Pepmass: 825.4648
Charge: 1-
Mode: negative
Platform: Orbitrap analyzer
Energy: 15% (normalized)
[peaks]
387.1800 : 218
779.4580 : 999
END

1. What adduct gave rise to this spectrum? [M+HCOO]-
2. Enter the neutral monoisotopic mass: 780.4660
3. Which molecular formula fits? C42H68O13
4. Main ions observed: 779.4580 C42H67O13-
5. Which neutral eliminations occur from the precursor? CH2O2 (formic acid from the adduct) to 779.4580
6. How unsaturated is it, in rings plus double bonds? 9
7. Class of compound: Lipids and lipid-like molecules / Prenol lipids
8. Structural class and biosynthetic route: Terpenoids > Triterpenoids > Oleanane triterpenoids
9. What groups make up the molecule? alcohol; glycoside
10. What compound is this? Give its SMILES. CC1OC(OC2CCC3(C)C(CCC4(C)C3C=CC3=C5CC(C)(C)CCC5(CO)C(O)CC34C)C2(C)CO)C(O)C(OC2OC(CO)C(O)C(O)C2O)C1O
11. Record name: saikosaponin B
12. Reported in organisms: Bupleurum falcatum, Bupleurum smithii, Bupleurum chinense
